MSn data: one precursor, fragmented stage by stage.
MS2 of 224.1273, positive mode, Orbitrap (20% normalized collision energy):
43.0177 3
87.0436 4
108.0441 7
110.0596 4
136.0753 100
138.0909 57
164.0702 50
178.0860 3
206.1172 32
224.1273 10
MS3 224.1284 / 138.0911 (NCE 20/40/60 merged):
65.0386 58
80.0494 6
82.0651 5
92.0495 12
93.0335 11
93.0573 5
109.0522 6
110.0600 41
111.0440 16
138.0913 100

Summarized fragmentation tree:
C12H18NO3+, minus C4H6O2 gives C8H12NO+
Q: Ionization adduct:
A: [M+H]+
Q: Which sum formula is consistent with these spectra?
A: C12H17NO3
Q: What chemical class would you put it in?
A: Anilides
Q: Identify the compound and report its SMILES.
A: CCOc1ccc(NC(=O)CC(C)O)cc1
Q: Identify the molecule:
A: Bucetin
